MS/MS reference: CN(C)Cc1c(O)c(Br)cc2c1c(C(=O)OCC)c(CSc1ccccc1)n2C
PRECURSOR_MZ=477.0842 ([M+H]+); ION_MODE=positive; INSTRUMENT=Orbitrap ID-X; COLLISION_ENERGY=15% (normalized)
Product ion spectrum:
46.065: 0.223; 323.016: 0.043; 432.027: 1.000; 477.085: 0.836
